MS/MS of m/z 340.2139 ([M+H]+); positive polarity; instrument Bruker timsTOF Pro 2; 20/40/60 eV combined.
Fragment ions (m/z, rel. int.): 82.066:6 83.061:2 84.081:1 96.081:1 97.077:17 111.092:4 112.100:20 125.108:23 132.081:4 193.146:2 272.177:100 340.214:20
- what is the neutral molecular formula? C19H25N5O
- Substructure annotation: amide, tertiary amine, benzene ring, piperazine, imidazole
- Putative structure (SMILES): O=C(CN1CCN(CCn2ccnc2)CC1)N1CCc2ccccc21
